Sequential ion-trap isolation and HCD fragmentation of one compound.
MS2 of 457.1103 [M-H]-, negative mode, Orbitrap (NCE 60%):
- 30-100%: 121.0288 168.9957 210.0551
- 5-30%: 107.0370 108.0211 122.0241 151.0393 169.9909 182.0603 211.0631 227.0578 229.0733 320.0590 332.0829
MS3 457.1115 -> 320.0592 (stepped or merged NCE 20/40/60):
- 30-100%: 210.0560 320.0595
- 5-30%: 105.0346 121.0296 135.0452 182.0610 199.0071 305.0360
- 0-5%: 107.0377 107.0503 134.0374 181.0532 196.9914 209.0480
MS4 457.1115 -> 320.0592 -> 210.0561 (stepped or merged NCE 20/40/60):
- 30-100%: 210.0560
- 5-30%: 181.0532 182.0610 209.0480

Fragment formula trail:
C19H25N2O7S2- -(C4H11NO2S)-> C15H14NO5S-
Question: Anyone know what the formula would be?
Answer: C19H26N2O7S2
Question: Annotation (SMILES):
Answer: CCN(CC)S(=O)(=O)c1ccc(OC)c(NS(=O)(=O)c2cc(OC)ccc2OC)c1
